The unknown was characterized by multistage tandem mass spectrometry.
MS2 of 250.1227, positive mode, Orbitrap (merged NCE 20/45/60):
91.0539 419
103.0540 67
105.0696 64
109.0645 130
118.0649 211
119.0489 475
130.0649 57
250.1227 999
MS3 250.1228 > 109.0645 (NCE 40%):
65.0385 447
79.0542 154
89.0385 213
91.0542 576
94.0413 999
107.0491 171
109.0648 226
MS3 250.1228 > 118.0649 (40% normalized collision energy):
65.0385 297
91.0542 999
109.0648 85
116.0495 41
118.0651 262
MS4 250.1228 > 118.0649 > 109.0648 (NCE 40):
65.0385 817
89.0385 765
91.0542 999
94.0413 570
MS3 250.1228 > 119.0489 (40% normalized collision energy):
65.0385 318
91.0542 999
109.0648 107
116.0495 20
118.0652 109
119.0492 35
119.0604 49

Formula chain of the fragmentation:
C17H16NO+ -(C9H8O)-> C8H8N+
{"adduct": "[M+H]+", "formula": "C17H15NO", "smiles": "c1cc(C)ccc1-c1cc(-c2ccc(C)cc2)no1", "name": "3,5-bis(4-methylphenyl)isoxazole"}
